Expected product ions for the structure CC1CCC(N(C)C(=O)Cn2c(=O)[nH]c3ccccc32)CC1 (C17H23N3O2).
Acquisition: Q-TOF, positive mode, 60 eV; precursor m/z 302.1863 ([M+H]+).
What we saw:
[92.050, 10%] / [119.061, 100%] / [147.056, 39%]
Ion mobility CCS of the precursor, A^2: 173.8
